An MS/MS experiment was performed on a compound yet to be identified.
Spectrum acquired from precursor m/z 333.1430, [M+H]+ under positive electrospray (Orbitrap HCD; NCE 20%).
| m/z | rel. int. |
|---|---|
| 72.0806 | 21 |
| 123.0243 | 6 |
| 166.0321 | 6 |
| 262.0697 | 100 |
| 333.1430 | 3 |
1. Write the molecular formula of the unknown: C18H21FN2OS
2. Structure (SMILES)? Cc1sc(NC(=O)c2ccccc2F)c(CN2CCCC2)c1C
